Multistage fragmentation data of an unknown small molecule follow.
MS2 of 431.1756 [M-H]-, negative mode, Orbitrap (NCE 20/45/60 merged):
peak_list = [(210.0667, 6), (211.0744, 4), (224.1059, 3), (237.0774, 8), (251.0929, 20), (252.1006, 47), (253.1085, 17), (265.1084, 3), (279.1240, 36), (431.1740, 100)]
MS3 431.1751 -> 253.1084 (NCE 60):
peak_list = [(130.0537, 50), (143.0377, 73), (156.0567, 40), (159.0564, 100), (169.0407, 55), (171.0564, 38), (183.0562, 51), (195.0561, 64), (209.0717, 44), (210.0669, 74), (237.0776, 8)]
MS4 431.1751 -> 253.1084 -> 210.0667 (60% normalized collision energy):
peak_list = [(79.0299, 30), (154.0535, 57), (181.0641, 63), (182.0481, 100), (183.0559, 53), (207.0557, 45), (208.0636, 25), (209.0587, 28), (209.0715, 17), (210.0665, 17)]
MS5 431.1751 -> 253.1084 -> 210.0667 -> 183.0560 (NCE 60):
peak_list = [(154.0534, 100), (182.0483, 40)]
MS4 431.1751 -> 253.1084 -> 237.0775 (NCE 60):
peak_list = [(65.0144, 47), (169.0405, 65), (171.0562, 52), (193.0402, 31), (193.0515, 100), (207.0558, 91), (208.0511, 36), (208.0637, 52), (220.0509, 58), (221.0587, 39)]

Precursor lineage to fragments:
C21H27N4O4S- -(C7H14O3S)-> C14H13N4O- -(C2H5N)-> C12H8N3O- -(CHN)-> C11H7N2O-
C21H27N4O4S- -(C7H14O3S)-> C14H13N4O- -(CH4)-> C13H9N4O-
{"formula": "C21H28N4O4S", "smiles": "COCCOc1cc2nccc(Nc3n[nH]c(C)c3C)c2cc1S(=O)(=O)C(C)(C)C", "name": "RIP2 kinase inhibitor 2"}
